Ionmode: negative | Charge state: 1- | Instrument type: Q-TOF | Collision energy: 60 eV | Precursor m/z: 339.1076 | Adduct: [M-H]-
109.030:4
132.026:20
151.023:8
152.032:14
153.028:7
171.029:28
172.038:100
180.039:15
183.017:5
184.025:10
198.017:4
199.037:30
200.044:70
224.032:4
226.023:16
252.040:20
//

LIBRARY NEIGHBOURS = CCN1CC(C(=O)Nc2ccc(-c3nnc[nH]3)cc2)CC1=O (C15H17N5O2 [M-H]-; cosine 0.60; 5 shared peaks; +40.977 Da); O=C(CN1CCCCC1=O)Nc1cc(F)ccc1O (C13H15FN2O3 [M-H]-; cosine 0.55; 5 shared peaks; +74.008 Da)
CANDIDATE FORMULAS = C15H15F3N4O2 (+0.5 ppm), C13H12N10O2 (+1.2 ppm), C11H25N4O2PS2 (-2.3 ppm), C15H27Cl2O2P (+6.8 ppm); 75 CHNOPSFCl formulas within 10 ppm
FORMULA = C15H15F3N4O2
FRAGMENTS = 252.040 C11H5F3N3O-, 226.023 C9H3F3N3O-, 200.044 C8H5F3N3-
SMILES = CN1CCC(C(=O)Nc2cc(C(F)(F)F)c3cn[nH]c3c2)CC1=O
NAME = 1-methyl-2-oxo-N-[4-(trifluoromethyl)-1H-indazol-6-yl]piperidine-4-carboxamide
